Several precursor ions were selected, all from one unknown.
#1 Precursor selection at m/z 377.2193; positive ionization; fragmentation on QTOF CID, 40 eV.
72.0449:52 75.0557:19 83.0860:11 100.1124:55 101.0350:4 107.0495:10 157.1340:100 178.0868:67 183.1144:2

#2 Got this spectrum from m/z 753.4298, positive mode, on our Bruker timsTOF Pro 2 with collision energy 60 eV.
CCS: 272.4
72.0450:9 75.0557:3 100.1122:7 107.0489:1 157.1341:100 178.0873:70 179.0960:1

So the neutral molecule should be 376.2120 from 377.2193 as [M+H]+, 376.2113 from 753.4298 as [2M+H]+.
{"formula": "C19H28N4O4", "fragments": "from the [M+H]+ precursor, 178.0868 C10H12NO2+, 157.1340 C8H17N2O+, 100.1124 C6H14N+, 75.0557 C2H7N2O+, 72.0449 C3H6NO+", "name": "2-{4-[({[(cyclohexylcarbamoyl)methyl]carbamoyl}amino)methyl]phenoxy}-N-methylacetamide", "smiles": "CNC(=O)COc1ccc(CNC(=O)NCC(=O)NC2CCCCC2)cc1"}
